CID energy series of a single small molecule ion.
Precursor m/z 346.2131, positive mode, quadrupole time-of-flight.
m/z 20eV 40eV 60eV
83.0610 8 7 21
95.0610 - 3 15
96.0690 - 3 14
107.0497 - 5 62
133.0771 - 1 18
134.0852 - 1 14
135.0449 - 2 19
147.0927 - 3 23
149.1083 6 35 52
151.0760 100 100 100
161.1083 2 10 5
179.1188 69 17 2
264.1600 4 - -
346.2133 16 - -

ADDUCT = [M+H]+
FRAGMENTS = 179.1188 C10H15N2O+, 151.0760 C9H11O2+, 149.1083 C9H13N2+, 147.0927 C9H11N2+, 135.0449 C8H7O2+, 134.0852 C8H10N2+, 133.0771 C8H9N2+, 107.0497 C7H7O+
FORMULA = C19H27N3O3
SMILES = COc1ccc(CNC(c2nccn2C)C2CCOCC2)cc1OC
